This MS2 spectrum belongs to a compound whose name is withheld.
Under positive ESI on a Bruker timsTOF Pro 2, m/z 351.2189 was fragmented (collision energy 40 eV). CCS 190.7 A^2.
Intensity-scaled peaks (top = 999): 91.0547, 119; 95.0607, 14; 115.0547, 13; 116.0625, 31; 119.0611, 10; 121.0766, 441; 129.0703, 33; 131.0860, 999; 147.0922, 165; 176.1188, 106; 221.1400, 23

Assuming [M+H]+, subtracting the adduct gives 351.2189 - 1.0073 = 350.2116 Da for the neutral.
Elemental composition C21H26N4O (+2.7 ppm, RDBE 11), picked from 26 formulas within 10 ppm.
Proposed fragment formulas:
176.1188 C10H14N3+, loss of C11H13NO
147.0922 C9H11N2+, loss of C12H16N2O
131.0860 C10H11+, loss of C11H16N4O
121.0766 C7H9N2+, loss of C14H18N2O
91.0547 C7H7+, loss of C14H20N4O; benzyl/tropylium
Structural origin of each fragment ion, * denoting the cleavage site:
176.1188 *CN1CCN(c2ccccn2)CC1
147.0922 *CCN(CC*)c1ccccn1
131.0860 *C1CCCc2ccccc21
91.0547 *Cc1ccccc1*
Output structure O=C(CN1CCN(c2ccccn2)CC1)NC1CCCc2ccccc21, formula C21H26N4O.
